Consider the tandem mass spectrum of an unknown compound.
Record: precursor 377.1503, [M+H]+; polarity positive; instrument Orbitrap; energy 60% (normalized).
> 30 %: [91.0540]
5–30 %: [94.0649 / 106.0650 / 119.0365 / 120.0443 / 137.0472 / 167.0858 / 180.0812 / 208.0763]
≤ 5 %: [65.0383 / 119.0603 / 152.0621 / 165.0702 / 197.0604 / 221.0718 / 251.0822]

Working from [M+H]+: M = 377.1503 - 1.0073 = 376.1430 Da.
Within 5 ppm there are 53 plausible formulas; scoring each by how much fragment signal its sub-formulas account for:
C15H20N8O2S +0.1 ppm, 100%
C22H20N2O4 +1.9 ppm, 100%
C12H18F2N8O4 +3.0 ppm, 100%
Result: C22H20N2O4 (+1.9 ppm, RDBE 14). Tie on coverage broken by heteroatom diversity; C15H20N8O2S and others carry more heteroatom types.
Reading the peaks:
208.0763 C14H10NO+, loss of C8H11NO3
180.0812 C13H10N+, loss of C9H11NO4
167.0858 C13H11+, loss of C9H10N2O4
137.0472 C7H7NO2+, loss of C15H14NO2
120.0443 C7H6NO+, loss of C15H15NO3
119.0365 C7H5NO+, loss of C15H16NO3
106.0650 C7H8N+, loss of C15H13NO4
94.0649 C6H8N+, loss of C16H13NO4
91.0540 C7H7+, loss of C15H14N2O4; benzyl/tropylium
Compound: COc1cccc(C=NNc2ccccc2C(=O)O)c1OCc1ccccc1; Formula: C22H20N2O4
